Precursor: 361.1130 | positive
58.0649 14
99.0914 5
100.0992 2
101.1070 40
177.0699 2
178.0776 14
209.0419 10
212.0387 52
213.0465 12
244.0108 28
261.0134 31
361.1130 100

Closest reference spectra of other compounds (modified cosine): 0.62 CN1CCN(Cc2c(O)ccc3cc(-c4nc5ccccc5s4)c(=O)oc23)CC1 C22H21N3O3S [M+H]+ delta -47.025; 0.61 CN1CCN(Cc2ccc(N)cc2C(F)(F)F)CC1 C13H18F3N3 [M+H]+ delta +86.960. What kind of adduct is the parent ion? [M+H]+. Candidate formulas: C17H23ClFO3P (0.0 ppm), C19H21ClN2OS (-1.6 ppm), C12H20F4N4S2 (-2.3 ppm), C14H18F2N4O3S (-2.9 ppm), C14H15F3N4O4 (+3.3 ppm); 54 CHNOPSFCl formulas within 5 ppm. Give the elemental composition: C19H21ClN2OS. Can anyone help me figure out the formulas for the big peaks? 261.0134 C14H10ClOS+; 244.0108 C14H9ClS+; 213.0465 C14H10Cl+; 212.0387 C14H9Cl+; 209.0419 C14H9S+; 178.0776 C14H10+; 101.1070 C5H13N2+; 58.0649 C3H8N+. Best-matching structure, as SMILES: CN1CCN(C2Cc3ccccc3[S+]([O-])c3ccc(Cl)cc32)CC1. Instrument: Orbitrap ID-X. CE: NCE 20/45/60 merged.
